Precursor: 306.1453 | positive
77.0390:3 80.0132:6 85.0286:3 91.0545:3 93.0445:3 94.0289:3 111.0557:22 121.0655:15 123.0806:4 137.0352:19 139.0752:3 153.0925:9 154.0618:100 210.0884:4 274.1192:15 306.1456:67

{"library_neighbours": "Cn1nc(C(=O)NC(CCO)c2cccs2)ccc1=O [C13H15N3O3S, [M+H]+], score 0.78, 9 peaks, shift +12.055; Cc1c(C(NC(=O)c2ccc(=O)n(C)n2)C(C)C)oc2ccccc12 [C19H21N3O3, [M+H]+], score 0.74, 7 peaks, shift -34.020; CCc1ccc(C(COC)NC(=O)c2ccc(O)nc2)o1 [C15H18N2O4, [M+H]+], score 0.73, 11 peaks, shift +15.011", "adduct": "[M+H]+", "candidate_formulas": "C15H19N3O4 (+1.5 ppm), C13H24NO5P (-3.9 ppm), C13H18F3N3O2 (+9.5 ppm); 26 CHNOPSFCl formulas within 10 ppm", "formula": "C15H19N3O4", "neutral_losses": "CH4O (methanol) to 274.1192", "smiles": "CCc1ccc(C(COC)NC(=O)c2ccc(=O)n(C)n2)o1", "name": "N-[1-(5-ethylfuran-2-yl)-2-methoxyethyl]-1-methyl-6-oxo-1,6-dihydropyridazine-3-carboxamide", "instrument": "Bruker timsTOF Pro 2", "collision_energy": "stepped 20/40/60 eV", "ccs": "182.3"}
